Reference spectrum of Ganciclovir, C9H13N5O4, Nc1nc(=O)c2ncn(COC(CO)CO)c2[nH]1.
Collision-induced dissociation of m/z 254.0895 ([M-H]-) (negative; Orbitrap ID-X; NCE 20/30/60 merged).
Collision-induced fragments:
41.0141 3
65.0140 7
66.0093 6
92.0250 20
107.0359 3
108.0199 5
119.0359 14
126.0306 10
133.0152 27
150.0413 77
162.0413 22
254.0884 100
